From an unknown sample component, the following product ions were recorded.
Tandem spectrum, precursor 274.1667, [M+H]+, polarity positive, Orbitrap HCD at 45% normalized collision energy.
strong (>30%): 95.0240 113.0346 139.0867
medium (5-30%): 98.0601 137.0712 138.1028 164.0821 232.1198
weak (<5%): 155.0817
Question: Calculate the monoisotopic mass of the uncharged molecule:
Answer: 273.1590
Question: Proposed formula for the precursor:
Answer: C14H20N5O+
Question: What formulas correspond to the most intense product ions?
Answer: 139.0867 C7H11N2O+, 138.1028 C7H12N3+, 95.0240 C4H3N2O+
Question: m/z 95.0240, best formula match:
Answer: C4H3N2O+
Question: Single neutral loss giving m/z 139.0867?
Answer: C7H9N3
Question: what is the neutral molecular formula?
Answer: C14H19N5O
Question: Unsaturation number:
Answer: 8
Question: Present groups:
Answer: amide, pyrazole, pyrimidine
Question: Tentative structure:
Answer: CCc1cc(NC(=O)c2ccnn2C(C)C)nc(C)n1
